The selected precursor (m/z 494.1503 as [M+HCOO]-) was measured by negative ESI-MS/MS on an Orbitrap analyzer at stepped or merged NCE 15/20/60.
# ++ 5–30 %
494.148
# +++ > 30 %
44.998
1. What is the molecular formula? C24H29Cl2NO3
2. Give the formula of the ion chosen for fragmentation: C25H30Cl2NO5-
3. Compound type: Tetrahydroisoquinolines
4. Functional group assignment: amide, alcohol, benzene ring, aryl chloride
5. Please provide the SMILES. CC1c2cccc(CCC(C)(C)O)c2CC(CO)N1C(=O)Cc1c(Cl)cccc1Cl
6. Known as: Mevidalen
